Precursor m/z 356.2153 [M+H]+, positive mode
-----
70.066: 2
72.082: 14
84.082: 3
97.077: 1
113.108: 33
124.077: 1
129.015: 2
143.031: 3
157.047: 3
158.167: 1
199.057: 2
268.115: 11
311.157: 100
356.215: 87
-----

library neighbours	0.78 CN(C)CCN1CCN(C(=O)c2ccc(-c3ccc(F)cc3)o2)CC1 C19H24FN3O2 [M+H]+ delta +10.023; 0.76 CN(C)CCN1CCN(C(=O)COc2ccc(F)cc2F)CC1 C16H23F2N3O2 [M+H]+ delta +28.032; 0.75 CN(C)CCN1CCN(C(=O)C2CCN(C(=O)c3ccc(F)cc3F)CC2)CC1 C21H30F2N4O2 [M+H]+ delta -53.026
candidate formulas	C18H27F2N3O2 (+2.5 ppm), C17H32ClF2NO2 (-2.6 ppm), C15H34ClN3O2S (+5.6 ppm), C11H24F3N9O (+6.8 ppm); 33 CHNOPSFCl formulas within 10 ppm
formula	C18H27F2N3O2
precursor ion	C18H28F2N3O2+
fragments	311.157 C16H21F2N2O2+, 268.115 C14H16F2NO2+, 113.108 C6H13N2+, 84.082 C5H10N+, 72.082 C4H10N+
smiles	CN(C)CCN1CCN(C(=O)CCCOc2ccc(F)cc2F)CC1
instrument	Bruker timsTOF Pro 2
collision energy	20/40/60 eV combined
ccs	180.9
